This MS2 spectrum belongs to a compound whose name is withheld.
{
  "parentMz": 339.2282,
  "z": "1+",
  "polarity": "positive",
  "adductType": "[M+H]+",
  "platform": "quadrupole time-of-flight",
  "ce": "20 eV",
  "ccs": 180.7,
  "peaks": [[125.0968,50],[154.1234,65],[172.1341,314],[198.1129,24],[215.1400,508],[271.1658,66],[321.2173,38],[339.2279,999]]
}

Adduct [M+H]+ -> M = 339.2282 - 1.0073 = 338.2209 Da
Got 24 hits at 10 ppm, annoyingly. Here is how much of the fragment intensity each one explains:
C11H30N8O2S -0.9 ppm, 94%
C18H30N2O4 +1.1 ppm, 100%
C12H31N6O3P +4.1 ppm, 98%
C11H27FN8O3 +5.6 ppm, 98%
Chosen: C18H30N2O4. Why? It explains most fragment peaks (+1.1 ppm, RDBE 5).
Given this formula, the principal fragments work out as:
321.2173 C18H29N2O3+, loss of water (H2O)
271.1658 C13H23N2O4+, loss of C5H8
215.1400 C10H19N2O3+, loss of C8H12O
172.1341 C9H18NO2+, loss of C9H13NO2
154.1234 C9H16NO+, loss of C9H15NO3
125.0968 C8H13O+, loss of C10H18N2O3
Which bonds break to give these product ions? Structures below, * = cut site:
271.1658 *OCCC(*)NC(=O)N1CC(C)(C)OC2(CCOC2)C1
215.1400 *NC(=O)N1CC(C)(C)OC2(CCOC2)C1
172.1341 *N1CC(C)(C)OC2(CCOC2)C1
125.0968 *C1CCOC2(CCC2)C1
Structure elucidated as C12(CCOC1)CN(C(=O)NC1CCOC3(CCC3)C1)CC(C)(C)O2; its formula is C18H30N2O4.
